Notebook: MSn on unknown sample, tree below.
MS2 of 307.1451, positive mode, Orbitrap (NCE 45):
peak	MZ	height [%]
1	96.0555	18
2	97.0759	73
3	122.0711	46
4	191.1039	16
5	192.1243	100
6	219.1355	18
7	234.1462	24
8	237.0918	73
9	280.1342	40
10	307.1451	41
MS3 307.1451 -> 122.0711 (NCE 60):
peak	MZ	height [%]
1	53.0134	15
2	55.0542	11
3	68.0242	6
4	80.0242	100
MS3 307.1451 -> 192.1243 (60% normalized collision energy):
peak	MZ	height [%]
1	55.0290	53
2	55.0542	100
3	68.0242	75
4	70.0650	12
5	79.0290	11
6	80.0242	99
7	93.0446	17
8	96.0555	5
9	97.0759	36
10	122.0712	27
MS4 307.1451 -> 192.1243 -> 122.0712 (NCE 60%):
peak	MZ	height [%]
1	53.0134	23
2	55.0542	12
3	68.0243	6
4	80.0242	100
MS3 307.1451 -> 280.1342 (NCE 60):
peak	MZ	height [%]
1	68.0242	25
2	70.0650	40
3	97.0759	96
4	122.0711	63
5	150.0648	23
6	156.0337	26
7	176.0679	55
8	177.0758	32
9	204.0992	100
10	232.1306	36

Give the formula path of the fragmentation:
C12H19N8S+ -(C3H5N3S)-> C9H14N5+
C12H19N8S+ -(CHN)-> C11H18N7S+
1. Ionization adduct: [M+H]+
2. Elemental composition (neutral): C12H18N8S
3. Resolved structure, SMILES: C1CCN(c2nc(NCC)nc(-n3cnc(SC)n3)n2)C1
4. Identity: N-ETHYL-4-[3-(METHYLSULFANYL)-1H-1,2,4-TRIAZOL-1-YL]-6-(PYRROLIDIN-1-YL)-1,3,5-TRIAZIN-2-AMINE
